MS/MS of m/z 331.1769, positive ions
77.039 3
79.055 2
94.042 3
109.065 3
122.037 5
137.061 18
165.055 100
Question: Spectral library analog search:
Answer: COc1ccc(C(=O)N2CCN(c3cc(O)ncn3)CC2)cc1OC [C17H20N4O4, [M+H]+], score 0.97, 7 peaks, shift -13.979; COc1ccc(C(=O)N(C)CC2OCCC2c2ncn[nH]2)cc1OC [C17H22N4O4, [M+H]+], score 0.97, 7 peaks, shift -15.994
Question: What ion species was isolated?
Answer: [M+H]+
Question: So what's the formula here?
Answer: C17H22N4O3
Question: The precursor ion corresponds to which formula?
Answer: C17H23N4O3+
Question: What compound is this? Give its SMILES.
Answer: COc1ccc(C(=O)N2CCCCC2c2n[nH]c(C)n2)cc1OC
Question: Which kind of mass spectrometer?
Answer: Bruker timsTOF Pro 2
Question: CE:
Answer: 40 eV
Question: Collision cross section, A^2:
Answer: 180.9
